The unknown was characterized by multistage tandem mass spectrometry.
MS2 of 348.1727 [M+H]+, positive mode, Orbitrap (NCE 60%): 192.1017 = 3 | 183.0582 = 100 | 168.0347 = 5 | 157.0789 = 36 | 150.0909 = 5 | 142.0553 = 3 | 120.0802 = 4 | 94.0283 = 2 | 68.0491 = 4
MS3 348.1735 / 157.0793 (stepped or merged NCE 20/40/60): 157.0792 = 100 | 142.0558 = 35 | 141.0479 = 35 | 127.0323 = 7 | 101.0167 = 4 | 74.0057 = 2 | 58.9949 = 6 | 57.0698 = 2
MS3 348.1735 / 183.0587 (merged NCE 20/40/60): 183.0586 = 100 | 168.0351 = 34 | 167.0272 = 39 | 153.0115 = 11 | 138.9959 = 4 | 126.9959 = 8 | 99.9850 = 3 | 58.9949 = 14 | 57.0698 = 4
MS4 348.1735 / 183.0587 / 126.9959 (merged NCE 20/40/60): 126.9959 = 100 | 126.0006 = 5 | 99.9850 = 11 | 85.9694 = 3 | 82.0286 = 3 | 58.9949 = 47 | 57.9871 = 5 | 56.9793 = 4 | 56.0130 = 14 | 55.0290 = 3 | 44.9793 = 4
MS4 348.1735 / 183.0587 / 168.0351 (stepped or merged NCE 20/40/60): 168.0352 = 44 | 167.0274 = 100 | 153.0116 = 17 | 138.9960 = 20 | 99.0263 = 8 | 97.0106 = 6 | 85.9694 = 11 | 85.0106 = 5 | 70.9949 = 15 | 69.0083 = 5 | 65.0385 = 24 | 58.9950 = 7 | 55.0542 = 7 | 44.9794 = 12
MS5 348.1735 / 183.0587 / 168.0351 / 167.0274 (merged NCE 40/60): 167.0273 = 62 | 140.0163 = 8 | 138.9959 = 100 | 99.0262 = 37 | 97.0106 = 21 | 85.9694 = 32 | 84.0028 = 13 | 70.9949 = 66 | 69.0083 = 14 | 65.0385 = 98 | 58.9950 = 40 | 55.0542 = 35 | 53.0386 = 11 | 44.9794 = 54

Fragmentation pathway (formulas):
C18H26N3O2S+, minus C11H13NO2 gives C7H13N2S+
C18H26N3O2S+, minus C10H15NO gives C8H11N2OS+, minus C4H8 gives C4H3N2OS+
C18H26N3O2S+, minus C10H15NO gives C8H11N2OS+, minus CH3 gives C7H8N2OS+, minus H gives C7H7N2OS+
{"formula": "C18H25N3O2S", "smiles": "CC(C)(C)c1csc(NC(=O)CC2(n3cccc3)CCOCC2)n1"}
